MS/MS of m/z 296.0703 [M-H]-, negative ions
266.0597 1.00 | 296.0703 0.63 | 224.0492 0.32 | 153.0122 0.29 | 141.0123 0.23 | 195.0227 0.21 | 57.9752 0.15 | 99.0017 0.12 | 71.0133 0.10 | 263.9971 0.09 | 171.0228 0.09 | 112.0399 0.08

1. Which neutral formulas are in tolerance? C13H8FN7O (+0.5 ppm), C12H15N3O4S (-2.5 ppm), C10H9F2N7O2 (-3.4 ppm), C12H21ClFNS2 (-4.1 ppm), C12H12F5NO2 (-4.2 ppm); 23 CHNOPSFCl formulas within 5 ppm
2. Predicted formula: C12H15N3O4S
3. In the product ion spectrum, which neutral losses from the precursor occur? CH2O (formaldehyde) to 266.0597
4. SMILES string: C1C(C(=O)Nc2ncc(C3(O)COC3)s2)CN1C(C)=O
5. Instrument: Orbitrap ID-X
6. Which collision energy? 30% (normalized)
